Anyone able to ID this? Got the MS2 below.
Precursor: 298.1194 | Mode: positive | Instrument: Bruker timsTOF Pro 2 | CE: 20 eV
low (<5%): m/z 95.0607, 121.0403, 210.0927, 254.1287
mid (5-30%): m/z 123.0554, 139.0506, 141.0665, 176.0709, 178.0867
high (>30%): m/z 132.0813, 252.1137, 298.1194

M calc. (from [M+H]+): 298.1194 - 1.0073 = 297.1121 Da
10 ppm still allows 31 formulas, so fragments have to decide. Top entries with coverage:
C13H16FN3O4 -1.2 ppm, 98%
C16H15N3O3 +2.6 ppm, 100%
C10H16N7O2P +6.1 ppm, 100%
C9H12FN9O2 +7.8 ppm, 100%
Tie-break: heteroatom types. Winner C16H15N3O3 (+2.6 ppm, RDBE 11); runner-up C10H16N7O2P needs more element kinds.
Breaking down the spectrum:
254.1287 C15H16N3O+, loss of carbon dioxide (CO2)
252.1137 C15H14N3O+, loss of formic acid (or H2O + CO) (CH2O2)
178.0867 C10H12NO2+, loss of C6H4N2O
176.0709 C10H10NO2+, loss of C6H6N2O
132.0813 C9H10N+, loss of C7H6N2O3
123.0554 C6H7N2O+, loss of C10H9NO2
95.0607 C5H7N2+, loss of C11H9NO3
Annotated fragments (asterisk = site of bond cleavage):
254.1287 *C1c2ccccc2CCN1C(=O)Cc1cncnc1
252.1137 *C1c2ccccc2CCN1C(=O)Cc1cncnc1
178.0867 *N1CCc2ccccc2C1C(=O)O
176.0709 *N1CCc2ccccc2C1C(=O)O
With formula C16H15N3O3, the structure that explains the spectrum is O=C(O)C1c2ccccc2CCN1C(=O)Cc1cncnc1.
